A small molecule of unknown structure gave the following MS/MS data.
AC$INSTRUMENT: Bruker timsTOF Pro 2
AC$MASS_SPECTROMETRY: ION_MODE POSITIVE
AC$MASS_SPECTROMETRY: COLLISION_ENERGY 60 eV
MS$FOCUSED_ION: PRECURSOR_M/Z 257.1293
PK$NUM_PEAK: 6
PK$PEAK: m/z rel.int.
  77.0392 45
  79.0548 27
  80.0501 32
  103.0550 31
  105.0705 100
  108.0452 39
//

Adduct [M+H]+ -> M = 257.1293 - 1.0073 = 256.1220 Da
Elemental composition C15H16N2O2 (+3.3 ppm, RDBE 9), picked from 19 formulas within 10 ppm.
Key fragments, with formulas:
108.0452 C6H6NO+, loss of C9H11NO
105.0705 C8H9+, loss of C7H8N2O2
103.0550 C8H7+, loss of C7H10N2O2
80.0501 C5H6N+, loss of C10H11NO2
77.0392 C6H5+, loss of C9H12N2O2; phenyl
The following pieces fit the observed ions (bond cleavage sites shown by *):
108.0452 *Cc1ncccc1O
105.0705 *Cc1cccc(C)c1
103.0550 *Cc1cccc(C)c1
80.0501 *c1cccnc1*
Final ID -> Cc1cccc(CC(=O)NCc2ncccc2O)c1 | C15H16N2O2
